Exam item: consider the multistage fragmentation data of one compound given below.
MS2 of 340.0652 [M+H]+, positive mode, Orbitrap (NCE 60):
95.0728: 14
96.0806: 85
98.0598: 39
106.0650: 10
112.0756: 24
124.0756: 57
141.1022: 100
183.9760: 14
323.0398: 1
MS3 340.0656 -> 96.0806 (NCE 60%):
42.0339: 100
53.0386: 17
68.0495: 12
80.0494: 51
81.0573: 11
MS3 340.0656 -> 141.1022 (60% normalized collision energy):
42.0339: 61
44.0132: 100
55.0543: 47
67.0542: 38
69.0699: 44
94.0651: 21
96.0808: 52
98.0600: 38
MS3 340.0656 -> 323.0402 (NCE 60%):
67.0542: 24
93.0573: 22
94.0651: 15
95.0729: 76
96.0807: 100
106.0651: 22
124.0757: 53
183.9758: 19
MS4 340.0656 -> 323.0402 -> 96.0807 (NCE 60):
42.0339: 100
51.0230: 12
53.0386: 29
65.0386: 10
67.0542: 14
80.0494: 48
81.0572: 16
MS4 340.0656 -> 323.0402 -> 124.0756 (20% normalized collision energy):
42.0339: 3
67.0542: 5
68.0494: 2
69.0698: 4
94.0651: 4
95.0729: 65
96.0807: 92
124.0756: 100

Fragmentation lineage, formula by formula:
C14H19BrN3O2+ -(C8H9BrN2O2)-> C6H10N+
C14H19BrN3O2+ -(C7H6BrNO)-> C7H13N2O+
C14H19BrN3O2+ -(H3N)-> C14H16BrN2O2+ -(C8H6BrNO2)-> C6H10N+
C14H19BrN3O2+ -(H3N)-> C14H16BrN2O2+ -(C7H6BrNO)-> C7H10NO+
1. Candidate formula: C14H18BrN3O2
2. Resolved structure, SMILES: NC(=O)C1CCN(CC(=O)Nc2ccc(Br)cc2)CC1
